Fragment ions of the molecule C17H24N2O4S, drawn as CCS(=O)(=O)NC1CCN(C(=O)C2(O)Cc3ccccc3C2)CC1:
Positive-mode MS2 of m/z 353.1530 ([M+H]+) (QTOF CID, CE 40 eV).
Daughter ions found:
  65.038(5)
  67.055(49)
  70.066(6)
  71.073(6)
  82.066(14)
  84.081(100)
  99.056(87)
  110.028(15)
  110.061(20)
  115.055(16)
  117.070(7)
  126.080(16)
  127.088(61)
  133.065(61)
  143.050(49)
  155.118(5)
  176.073(6)
  191.047(5)
  193.102(16)
  219.079(19)
